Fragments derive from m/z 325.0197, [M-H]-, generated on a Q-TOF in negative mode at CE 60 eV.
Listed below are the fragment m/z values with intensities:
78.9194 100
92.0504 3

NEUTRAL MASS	326.0266
FORMULA	C13H15BrN2O3
FRAGMENTS	78.9194 Br-
GROUPS	carboxylic acid, amide, pyridine, piperidine, aryl bromide
SMILES	Cc1c(Br)cncc1C(=O)N1CCCCC1C(=O)O
NAME	(2R)-1-(5-bromo-4-methylpyridine-3-carbonyl)piperidine-2-carboxylic acid
